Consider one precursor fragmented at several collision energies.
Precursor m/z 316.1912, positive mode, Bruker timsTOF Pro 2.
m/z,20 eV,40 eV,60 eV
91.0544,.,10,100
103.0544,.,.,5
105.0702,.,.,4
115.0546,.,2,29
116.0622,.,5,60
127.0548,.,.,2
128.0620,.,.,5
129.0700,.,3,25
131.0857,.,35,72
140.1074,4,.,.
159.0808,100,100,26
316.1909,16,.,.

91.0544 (C7H7+) becomes the base peak at high energy, while 159.0808 (C11H11O+) holds that role at low energy.
- Which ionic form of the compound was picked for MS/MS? [M+H]+
- List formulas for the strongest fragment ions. 159.0808 C11H11O+; 131.0857 C10H11+; 129.0700 C10H9+; 116.0622 C9H8+; 115.0546 C9H7+; 91.0544 C7H7+
- Give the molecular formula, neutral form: C19H25NO3
- SMILES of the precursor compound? Cc1ccc(C(=O)NC2CC(O)C23CCOCC3)c2c1CCC2
